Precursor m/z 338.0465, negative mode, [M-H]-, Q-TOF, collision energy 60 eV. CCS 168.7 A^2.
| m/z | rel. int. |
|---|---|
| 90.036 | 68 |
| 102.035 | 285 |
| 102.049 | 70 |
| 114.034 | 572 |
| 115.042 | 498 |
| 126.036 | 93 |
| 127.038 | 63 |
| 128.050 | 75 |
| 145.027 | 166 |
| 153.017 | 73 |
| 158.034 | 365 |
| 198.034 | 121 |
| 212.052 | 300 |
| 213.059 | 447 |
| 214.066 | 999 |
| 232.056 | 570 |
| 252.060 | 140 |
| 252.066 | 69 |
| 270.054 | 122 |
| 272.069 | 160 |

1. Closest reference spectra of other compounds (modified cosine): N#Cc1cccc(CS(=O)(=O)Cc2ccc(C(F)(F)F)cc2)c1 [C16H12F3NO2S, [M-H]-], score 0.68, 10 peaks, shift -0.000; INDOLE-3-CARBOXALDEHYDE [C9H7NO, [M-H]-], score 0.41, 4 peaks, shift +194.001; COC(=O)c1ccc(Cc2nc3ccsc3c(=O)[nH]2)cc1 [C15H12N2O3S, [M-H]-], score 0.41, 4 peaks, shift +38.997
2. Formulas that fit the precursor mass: C16H12F3NO2S (-0.9 ppm), C9H9F4N7OS (+3.6 ppm), C11H16ClFN3O4P (-3.9 ppm), C14H14FN3O2S2 (+7.8 ppm), C15H14ClNO6 (+8.3 ppm); 101 CHNOPSFCl formulas within 10 ppm
3. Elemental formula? C16H12F3NO2S
4. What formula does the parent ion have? C16H11F3NO2S-
5. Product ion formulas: 158.034 C8H5F3-, 114.034 C8H4N-, 102.035 C7H4N-
6. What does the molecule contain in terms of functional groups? sulfone, nitrile, benzene ring, trifluoromethyl
7. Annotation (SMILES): N#Cc1cccc(CS(=O)(=O)Cc2cccc(C(F)(F)F)c2)c1
